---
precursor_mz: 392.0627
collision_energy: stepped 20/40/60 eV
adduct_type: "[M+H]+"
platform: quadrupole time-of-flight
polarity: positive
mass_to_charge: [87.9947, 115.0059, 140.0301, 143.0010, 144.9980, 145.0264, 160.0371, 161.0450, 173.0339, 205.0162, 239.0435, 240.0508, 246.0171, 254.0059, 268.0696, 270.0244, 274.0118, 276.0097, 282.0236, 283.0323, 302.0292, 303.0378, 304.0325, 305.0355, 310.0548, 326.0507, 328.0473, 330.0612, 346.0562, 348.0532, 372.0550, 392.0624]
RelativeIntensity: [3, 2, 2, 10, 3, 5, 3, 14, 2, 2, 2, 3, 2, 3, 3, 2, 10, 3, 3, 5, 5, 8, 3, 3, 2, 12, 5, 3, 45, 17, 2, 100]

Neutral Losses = CH2O2 (formic acid (or H2O + CO)) to 346.0562
Formula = C15H13ClF3N3O4
Smiles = CC(O)(CNc1cnn(-c2cccc(C(F)(F)F)c2)c(=O)c1Cl)C(=O)O
